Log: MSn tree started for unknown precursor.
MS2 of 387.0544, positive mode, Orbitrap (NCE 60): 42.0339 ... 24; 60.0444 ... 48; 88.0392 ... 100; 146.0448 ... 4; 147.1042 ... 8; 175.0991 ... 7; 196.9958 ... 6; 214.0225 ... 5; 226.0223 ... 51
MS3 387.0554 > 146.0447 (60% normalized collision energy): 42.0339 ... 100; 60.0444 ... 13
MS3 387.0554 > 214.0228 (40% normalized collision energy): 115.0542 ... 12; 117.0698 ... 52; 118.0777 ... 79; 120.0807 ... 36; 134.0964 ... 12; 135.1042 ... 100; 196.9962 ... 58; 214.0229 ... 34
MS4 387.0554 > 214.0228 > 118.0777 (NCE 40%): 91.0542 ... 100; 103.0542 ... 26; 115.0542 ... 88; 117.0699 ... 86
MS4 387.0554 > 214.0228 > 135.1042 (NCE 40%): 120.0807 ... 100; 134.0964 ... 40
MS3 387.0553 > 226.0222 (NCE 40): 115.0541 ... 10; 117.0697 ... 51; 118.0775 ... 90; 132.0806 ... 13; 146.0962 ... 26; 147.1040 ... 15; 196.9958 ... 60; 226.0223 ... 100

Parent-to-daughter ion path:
C15H20BrN2O5+ -(C10H12BrNO)-> C5H8NO4+
C15H20BrN2O5+ -(C6H7NO5)-> C9H13BrN+ -(BrH3N)-> C9H10+
C15H20BrN2O5+ -(C6H7NO5)-> C9H13BrN+ -(Br)-> C9H13N+
C15H20BrN2O5+ -(C5H7NO5)-> C10H13BrN+
Question: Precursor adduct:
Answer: [M+H]+
Question: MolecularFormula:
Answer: C15H19BrN2O5
Question: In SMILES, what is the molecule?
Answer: Cc1cc(C)c(NC(=O)CN(CC(=O)O)CC(=O)O)c(C)c1Br
Question: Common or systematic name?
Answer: Mebrofenin
